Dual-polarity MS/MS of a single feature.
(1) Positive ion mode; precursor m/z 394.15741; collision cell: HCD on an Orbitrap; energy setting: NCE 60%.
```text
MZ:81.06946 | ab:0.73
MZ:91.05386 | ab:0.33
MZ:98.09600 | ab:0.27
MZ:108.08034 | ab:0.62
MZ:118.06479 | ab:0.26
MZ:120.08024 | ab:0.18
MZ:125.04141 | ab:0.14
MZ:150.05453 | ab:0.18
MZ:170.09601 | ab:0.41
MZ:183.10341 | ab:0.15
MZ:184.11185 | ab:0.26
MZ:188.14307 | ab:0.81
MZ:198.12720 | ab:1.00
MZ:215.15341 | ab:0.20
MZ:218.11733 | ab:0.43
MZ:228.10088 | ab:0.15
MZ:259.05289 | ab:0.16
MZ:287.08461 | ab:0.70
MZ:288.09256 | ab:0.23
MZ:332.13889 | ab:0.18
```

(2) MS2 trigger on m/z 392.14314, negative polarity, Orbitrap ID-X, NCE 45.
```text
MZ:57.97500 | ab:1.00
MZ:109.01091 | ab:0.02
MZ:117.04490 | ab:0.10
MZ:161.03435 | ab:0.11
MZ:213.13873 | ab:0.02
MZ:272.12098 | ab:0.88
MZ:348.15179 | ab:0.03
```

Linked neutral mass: 393.1501 from 394.15741 as [M+H]+; 393.1504 from 392.14314 as [M-H]-
Give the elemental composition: C22H23N3O2S
Assign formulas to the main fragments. from the [M-H]- precursor, 348.15179 C21H22N3S-; 117.04490 C7H5N2-; 57.97500 CNS-
Any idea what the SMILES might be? C(=O)(O)c1cccc(N2C(=S)N=C(Nc3cccc(C)c3)C23CCCCC3)c1
